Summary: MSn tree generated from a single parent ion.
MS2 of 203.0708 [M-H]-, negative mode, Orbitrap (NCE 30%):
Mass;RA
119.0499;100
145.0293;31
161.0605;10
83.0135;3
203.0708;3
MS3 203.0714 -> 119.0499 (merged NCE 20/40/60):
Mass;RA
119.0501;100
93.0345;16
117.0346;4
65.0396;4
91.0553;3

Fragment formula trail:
C12H11O3- -(C4H4O2)-> C8H7O-
Which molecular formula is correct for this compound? C12H12O3. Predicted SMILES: O=C(C)C=C(O)C=Cc1ccc(O)cc1. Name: (3Z,5E)-4-hydroxy-6-(4-hydroxyphenyl)hexa-3,5-dien-2-one.
